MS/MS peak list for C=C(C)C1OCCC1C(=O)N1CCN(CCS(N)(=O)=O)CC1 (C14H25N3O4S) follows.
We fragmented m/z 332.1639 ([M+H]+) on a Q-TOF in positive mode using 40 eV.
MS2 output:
m/z	intensidad	asignación
220.075	100	C7H14N3O3S+
139.087	79	C7H11N2O+
125.072	57	C6H9N2O+
178.065	51	C5H12N3O2S+
99.092	38	C5H11N2+
194.096	37
113.071	33	C5H9N2O+
84.068	33	C4H8N2+
112.064	33	C5H8N2O+
97.065	33	C6H9O+
139.076	26	C8H11O2+
111.092	24	C6H11N2+
113.108	22	C6H13N2+
83.061	22	C4H7N2+
191.072	15
134.027	14	C4H8NO2S+
69.034	14	C4H5O+
111.081	13	C7H11O+
70.066	13	C4H8N+
99.056	13
CCS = 181.9
